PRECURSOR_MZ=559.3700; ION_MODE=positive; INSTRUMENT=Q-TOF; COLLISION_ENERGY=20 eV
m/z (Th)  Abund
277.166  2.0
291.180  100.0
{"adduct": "[2M+Na]+", "formula": "C13H24N4O2", "fragments": "291.180 C13H24N4NaO2+"}
